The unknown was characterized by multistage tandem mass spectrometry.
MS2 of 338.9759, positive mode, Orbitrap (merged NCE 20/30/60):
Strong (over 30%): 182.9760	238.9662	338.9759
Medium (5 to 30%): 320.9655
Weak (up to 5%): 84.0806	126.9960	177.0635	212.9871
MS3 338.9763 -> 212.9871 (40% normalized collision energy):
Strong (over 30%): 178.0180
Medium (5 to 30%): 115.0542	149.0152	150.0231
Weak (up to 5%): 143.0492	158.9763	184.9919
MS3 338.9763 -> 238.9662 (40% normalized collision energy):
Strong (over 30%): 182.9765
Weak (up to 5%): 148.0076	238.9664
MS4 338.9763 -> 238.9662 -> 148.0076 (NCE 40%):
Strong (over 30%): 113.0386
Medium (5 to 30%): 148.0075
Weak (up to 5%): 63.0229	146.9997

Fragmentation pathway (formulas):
C14H9Cl2N2O2S+ -(C4H2N2OS)-> C10H7Cl2O+
C14H9Cl2N2O2S+ -(C3H4N2S)-> C11H5Cl2O2+ -(C2ClO2)-> C9H5Cl+
Question: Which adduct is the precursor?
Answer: [M+H]+
Question: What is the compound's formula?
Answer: C14H8Cl2N2O2S
Question: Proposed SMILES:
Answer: c1(Cl)ccc(-c2ccc(C(=O)Nc3nccs3)o2)c(Cl)c1
